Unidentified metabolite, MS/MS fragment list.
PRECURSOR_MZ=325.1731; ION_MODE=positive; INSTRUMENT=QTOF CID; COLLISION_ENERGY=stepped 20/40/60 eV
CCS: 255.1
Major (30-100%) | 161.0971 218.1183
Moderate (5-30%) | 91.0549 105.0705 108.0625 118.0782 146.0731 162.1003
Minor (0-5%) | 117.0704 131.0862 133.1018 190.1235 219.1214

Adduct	[M+H]+
Formula	C17H22F2N2O2
Name	4-tert-butyl-N-{2-[2-(difluoromethyl)azetidin-1-yl]-2-oxoethyl}benzamide
Smiles	C(C)(C)(C)c1ccc(C(=O)NCC(=O)N2CCC2C(F)F)cc1
